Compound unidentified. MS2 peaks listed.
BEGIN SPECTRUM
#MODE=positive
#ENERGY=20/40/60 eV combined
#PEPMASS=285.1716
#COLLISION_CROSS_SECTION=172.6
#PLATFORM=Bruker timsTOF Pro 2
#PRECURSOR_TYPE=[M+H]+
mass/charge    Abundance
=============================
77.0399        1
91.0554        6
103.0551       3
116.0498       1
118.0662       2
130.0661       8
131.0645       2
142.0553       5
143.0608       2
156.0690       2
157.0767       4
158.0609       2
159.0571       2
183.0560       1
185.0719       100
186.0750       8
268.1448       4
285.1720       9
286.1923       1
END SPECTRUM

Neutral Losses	H3N (ammonia) to 268.1448
Formula	C16H20N4O
Smiles	Cc1ccccc1-n1cc(C(=O)N2CCC(N)CC2)cn1
